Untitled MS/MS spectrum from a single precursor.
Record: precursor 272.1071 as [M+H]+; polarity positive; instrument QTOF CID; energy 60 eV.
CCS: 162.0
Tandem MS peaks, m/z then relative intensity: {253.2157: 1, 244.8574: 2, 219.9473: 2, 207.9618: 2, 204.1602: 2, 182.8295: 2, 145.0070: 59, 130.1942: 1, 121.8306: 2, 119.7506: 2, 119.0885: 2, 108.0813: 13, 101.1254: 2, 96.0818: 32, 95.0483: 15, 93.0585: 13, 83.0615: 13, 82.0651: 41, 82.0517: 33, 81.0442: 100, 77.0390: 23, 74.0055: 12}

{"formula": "C11H17N3O3S", "smiles": "Cn1cnc(S(=O)(=O)N2CCC3(CCOC3)C2)c1"}
